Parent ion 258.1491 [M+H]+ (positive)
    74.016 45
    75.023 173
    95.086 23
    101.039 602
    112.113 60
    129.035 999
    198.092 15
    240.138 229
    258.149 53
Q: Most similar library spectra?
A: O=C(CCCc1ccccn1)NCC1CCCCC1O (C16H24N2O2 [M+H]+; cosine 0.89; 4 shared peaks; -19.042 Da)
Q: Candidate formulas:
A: C8H21ClFN5O (-0.2 ppm), C16H19NO2 (+1.0 ppm), C6H17F2N7O2 (+2.5 ppm), C13H20FNO3 (-3.5 ppm); 12 CHNOPSFCl formulas within 10 ppm
Q: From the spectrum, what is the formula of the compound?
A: C16H19NO2
Q: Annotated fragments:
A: 240.138 C16H18NO+; 129.035 C9H5O+; 112.113 C7H14N+; 101.039 C8H5+; 75.023 C6H3+; 74.016 C6H2+
Q: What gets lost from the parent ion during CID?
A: H2O (water) to 240.138
Q: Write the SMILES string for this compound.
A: C#Cc1ccc(C(=O)N2CCCC2C(O)CC)cc1
Q: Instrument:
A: Bruker timsTOF Pro 2
Q: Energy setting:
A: 20/40/60 eV combined
Q: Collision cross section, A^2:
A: 161.1
